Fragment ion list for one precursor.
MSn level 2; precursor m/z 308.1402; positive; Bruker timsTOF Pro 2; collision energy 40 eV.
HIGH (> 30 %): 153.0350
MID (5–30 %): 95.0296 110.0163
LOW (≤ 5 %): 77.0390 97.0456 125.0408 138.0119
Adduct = [M+H]+
Neutral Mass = 307.1332
Fragments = 153.0350 C8H6FO2+, 97.0456 C6H6F+, 95.0296 C6H4F+
Diagnostic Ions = 77.0390 = phenyl
Formula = C15H18FN3O3
Groups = amide, methoxy, urea, benzene ring, piperidine, aryl fluoride
Smiles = COc1ccc(F)cc1C(=O)N1CCC2C(C1)NC(=O)N2C
